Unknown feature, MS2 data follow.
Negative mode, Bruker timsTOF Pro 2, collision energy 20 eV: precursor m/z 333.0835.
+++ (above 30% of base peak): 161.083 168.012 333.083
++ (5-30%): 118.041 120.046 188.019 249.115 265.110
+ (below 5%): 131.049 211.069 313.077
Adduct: [M-H]-. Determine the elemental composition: C15H15FN4O2S. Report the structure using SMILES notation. N#Cc1cccnc1NCCNS(=O)(=O)Cc1ccccc1F.
